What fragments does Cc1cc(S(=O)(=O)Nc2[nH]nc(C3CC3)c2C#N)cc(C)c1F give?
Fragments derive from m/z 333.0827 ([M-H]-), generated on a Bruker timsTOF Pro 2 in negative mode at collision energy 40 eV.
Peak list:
# Dominant [over 30%]
187.024 [C8H8FO2S-], 123.061 [C8H8F-]
# Intermediate [5 to 30%]
146.060
# Minor [up to 5%]
333.083 [C15H14FN4O2S-], 139.056, 227.030
Ion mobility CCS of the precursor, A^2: 178.2
